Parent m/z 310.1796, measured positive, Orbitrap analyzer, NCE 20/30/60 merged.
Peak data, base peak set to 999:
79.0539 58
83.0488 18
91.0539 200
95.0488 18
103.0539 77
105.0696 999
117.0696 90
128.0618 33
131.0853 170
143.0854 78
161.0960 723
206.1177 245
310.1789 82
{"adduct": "[M+H]+", "neutral_mass": "309.1729", "fragments": "206.1177 C12H16NO2+; 161.0960 C11H13O+; 105.0696 C8H9+", "formula": "C20H23NO2", "groups": "amide, benzene ring", "name": "4-phenyl-N-(1-phenylethyl)tetrahydro-2H-pyran-4-carboxamide", "smiles": "CC(NC(=O)C1(c2ccccc2)CCOCC1)c1ccccc1"}
